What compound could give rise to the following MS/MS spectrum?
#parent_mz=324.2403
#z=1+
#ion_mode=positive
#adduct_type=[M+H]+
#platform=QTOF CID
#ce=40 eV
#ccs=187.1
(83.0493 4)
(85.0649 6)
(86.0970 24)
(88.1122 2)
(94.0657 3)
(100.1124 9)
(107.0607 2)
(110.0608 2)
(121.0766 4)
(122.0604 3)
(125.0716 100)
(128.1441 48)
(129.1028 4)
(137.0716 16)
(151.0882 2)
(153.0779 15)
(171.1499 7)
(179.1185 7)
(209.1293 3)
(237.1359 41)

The [M+H]+ assignment implies a neutral mass of 324.2403 - 1.0073 = 323.2330 Da.
10 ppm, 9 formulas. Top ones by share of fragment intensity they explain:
C14H34N3O3P -2.3 ppm, 52%
C16H29N5O2 +2.8 ppm, 100%
C11H30ClN9 +5.4 ppm, 62%
The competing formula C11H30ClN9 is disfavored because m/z 110.0608, explained by C16H29N5O2 as C6H8NO+, is not a subformula ion of it.
Looks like C16H29N5O2 is the answer: fragments fit, +2.8 ppm, RDBE 5.
Product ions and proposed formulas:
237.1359 C11H17N4O2+, loss of C5H13N
153.0779 C6H9N4O+, loss of C10H21NO
137.0716 C7H9N2O+, loss of C9H21N3O
128.1441 C8H18N+, loss of C8H12N4O2
125.0716 C6H9N2O+, loss of C10H21N3O
100.1124 C6H14N+, loss of C10H16N4O2
86.0970 C5H12N+, loss of C11H18N4O2
Fragment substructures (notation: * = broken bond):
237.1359 *CC(C)NC(=O)c1cn(C2CCOCC2)nn1
153.0779 *CC(C)NC(=O)c1cn(*)nn1
128.1441 *C(C)CN(CC)CCC
125.0716 *C(=O)NC(C)CN(*)CC
Our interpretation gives N-[(2S)-1-[ethyl(propyl)amino]propan-2-yl]-1-(oxan-4-yl)-1H-1,2,3-triazole-4-carboxamide (C16H29N5O2): CCCN(CC)CC(C)NC(=O)c1cn(C2CCOCC2)nn1
